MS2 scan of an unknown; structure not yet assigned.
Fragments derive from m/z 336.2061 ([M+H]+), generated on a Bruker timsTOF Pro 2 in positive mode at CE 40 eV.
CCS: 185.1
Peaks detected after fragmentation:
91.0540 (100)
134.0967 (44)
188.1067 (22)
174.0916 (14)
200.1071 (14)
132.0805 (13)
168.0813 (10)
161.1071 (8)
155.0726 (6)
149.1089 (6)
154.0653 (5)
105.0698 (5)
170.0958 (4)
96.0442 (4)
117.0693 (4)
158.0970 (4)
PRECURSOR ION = C21H26N3O+
DIAGNOSTIC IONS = 91.0540 = benzyl/tropylium
FORMULA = C21H25N3O
SMILES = NC1CN(Cc2ccccc2)CC1C(=O)N1CCc2ccccc2C1
